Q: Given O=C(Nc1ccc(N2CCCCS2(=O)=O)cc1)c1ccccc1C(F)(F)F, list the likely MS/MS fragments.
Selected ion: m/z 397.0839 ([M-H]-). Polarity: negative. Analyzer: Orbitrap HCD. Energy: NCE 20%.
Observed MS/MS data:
63.962 31 O2S-
64.970 29 HO2S-
305.090 5 C16H12F3N2O-
313.115 3 C18H15F2N2O-
331.105 34 C18H14F3N2O-
333.121 32 C18H16F3N2O-
397.083 100 C18H16F3N2O3S-
